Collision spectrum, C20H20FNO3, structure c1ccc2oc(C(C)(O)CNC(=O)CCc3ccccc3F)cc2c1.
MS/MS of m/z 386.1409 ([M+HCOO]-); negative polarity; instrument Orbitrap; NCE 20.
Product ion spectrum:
  mz = 340.1366, ab = 12, id = C20H19FNO3-
  mz = 222.0937, ab = 11, id = C12H13FNO2-
  mz = 202.0874, ab = 51, id = C12H12NO2-
  mz = 44.9979, ab = 100
